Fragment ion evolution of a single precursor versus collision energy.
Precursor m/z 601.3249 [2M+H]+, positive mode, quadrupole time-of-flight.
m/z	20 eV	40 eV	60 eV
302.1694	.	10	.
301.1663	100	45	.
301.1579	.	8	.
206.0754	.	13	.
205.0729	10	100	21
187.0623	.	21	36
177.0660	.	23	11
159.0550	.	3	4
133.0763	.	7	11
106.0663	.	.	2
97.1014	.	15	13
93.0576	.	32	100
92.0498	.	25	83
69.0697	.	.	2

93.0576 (C6H7N+) becomes the base peak at high energy, while 301.1663 (C16H21N4O2+) holds that role at low energy.
FRAGMENTS: 301.1663 C16H21N4O2+, 205.0729 C9H9N4O2+, 187.0623 C9H7N4O+, 177.0660 C9H9N2O2+, 97.1014 C7H13+, 93.0576 C6H7N+, 92.0498 C6H6N+
FORMULA: C16H20N4O2
SMILES: O=C(OCC1CCCCC1)c1cn(Cc2cccnc2)nn1
